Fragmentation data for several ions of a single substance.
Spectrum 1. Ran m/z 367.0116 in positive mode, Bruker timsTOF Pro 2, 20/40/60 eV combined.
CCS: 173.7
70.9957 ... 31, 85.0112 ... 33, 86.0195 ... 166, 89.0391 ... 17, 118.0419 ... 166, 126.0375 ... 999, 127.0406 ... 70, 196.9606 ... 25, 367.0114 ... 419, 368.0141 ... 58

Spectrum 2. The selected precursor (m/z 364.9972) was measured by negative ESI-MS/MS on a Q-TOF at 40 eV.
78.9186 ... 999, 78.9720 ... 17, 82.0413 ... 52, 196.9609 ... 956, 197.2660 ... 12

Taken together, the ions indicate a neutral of 366.0043 from 367.0116 as [M+H]+, 366.0045 from 364.9972 as [M-H]-.
Which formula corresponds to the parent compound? C15H15BrN2O2S. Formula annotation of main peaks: from the [M-H]- precursor, 196.9609 C8H6BrO-; 78.9186 Br-. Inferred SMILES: c1cc(Br)cc2c1OCC2C(=O)NCc1nc(C)c(C)s1.
